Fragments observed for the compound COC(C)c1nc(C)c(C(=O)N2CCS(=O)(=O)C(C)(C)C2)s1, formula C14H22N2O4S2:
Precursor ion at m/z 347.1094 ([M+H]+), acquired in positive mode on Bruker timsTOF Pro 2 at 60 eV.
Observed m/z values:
+++ (>30%): 126.0383; 127.0559; 139.0453. ++ (5-30%): 73.0105; 173.0595; 152.0170; 157.0662; 142.0421.
